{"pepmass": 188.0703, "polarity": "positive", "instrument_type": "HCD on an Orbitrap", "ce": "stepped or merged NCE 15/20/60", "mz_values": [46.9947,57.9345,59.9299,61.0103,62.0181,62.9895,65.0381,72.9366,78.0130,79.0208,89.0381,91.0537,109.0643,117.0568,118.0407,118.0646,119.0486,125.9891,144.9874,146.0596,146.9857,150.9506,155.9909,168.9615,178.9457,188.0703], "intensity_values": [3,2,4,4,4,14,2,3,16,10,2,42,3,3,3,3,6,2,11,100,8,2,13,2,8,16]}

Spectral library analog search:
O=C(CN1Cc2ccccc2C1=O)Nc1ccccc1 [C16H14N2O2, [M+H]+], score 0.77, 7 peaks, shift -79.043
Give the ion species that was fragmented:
[M+H-H2O]+
Which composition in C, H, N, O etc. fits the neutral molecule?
C11H11NO3
Product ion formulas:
146.0596 C9H8NO+; 119.0486 C8H7O+; 118.0646 C8H8N+; 117.0568 C8H7N+; 91.0537 C7H7+
Which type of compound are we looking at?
Organoheterocyclic compounds / Isoindoles and derivatives
Annotated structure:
O=C(O)CCN1Cc2ccccc2C1=O
